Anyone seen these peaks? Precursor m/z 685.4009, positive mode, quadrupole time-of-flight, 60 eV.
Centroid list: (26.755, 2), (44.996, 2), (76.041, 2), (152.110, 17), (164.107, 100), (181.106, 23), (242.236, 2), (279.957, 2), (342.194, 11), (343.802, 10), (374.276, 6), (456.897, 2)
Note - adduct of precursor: [2M+H]+
Predicted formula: C17H30N2O3S
Exercise: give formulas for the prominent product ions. 164.107 C10H14NO+
Identify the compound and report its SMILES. CCC(CC)(CNC(=O)c1cc(C)n(C(C)C)c1C)S(C)(=O)=O
